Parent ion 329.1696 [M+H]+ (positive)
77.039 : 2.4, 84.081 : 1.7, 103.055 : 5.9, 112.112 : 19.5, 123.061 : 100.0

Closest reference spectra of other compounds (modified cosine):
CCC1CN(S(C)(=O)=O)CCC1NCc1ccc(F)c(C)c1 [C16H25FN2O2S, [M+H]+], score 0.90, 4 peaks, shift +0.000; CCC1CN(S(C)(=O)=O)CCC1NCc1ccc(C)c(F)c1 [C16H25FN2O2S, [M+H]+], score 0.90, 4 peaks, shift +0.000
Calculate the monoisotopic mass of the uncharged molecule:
328.1621
Candidate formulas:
C16H25FN2O2S (+0.8 ppm), C17H29O2PS (-0.8 ppm), C15H27ClF2O3 (+2.0 ppm), C20H25O2P (+9.5 ppm), C13H29FN2O2S2 (-9.5 ppm); 42 CHNOPSFCl formulas within 10 ppm
Formula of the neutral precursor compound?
C16H25FN2O2S
Give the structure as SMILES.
Cc1ccc(CS(=O)(=O)N(C)C2CCN(C)C(C)C2)c(F)c1
Instrument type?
Bruker timsTOF Pro 2
CE:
40 eV
Collision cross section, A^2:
169.7
